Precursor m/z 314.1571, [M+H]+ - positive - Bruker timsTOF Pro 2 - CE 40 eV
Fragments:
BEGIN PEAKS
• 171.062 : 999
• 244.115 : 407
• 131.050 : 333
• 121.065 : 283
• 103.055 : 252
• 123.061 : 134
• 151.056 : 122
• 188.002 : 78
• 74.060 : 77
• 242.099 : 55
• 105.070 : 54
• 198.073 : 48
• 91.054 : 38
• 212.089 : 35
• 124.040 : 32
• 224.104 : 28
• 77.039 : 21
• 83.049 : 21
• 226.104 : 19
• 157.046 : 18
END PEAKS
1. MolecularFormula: C16H21F2NO3
2. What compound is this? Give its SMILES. c1(C2CN(CC3CCOC3)CCO2)cccc(OC(F)F)c1
